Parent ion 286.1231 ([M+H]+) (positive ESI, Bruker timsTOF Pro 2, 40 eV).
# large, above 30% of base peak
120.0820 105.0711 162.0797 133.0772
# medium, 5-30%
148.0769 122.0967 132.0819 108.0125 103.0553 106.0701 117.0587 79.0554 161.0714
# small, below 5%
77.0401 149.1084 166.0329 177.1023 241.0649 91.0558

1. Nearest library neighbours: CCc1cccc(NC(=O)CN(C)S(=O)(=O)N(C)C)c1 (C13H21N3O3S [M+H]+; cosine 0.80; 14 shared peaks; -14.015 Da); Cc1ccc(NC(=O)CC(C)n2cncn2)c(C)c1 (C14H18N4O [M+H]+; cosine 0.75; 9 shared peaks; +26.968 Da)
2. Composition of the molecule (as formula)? C12H19N3O3S
3. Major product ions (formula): 162.0797 C9H10N2O+; 148.0769 C9H10NO+; 133.0772 C8H9N2+; 132.0819 C9H10N+; 122.0967 C8H12N+; 120.0820 C8H10N+; 108.0125 C2H6NO2S+; 105.0711 C8H9+
4. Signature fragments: 77.0401 = phenyl
5. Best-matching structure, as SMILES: Cc1cccc(C)c1NC(=O)CNS(=O)(=O)N(C)C
